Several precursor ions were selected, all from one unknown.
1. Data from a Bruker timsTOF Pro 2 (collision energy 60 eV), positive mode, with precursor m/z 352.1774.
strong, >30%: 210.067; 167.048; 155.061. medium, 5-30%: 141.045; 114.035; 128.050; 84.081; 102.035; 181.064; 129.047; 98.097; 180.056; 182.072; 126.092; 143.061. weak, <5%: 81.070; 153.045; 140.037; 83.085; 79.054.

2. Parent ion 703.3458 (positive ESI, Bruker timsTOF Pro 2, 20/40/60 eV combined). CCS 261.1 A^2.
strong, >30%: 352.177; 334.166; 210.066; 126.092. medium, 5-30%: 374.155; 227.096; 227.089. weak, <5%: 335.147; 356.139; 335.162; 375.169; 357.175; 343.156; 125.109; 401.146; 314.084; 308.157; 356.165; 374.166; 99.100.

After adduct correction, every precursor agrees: 351.1701 from 352.1774 as [M+H]+, 351.1693 from 703.3458 as [2M+H]+.
Neutral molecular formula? C19H21N5O2
Major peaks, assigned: from the [M+H]+ precursor, 210.067 C12H8N3O+; 155.061 C10H7N2+; 102.035 C7H4N+; 98.097 C6H12N+; 84.081 C5H10N+
Candidate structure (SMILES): Cc1cc(C(=O)NC2CCC(=O)NC2(C)C)nn1-c1cccc(C#N)c1
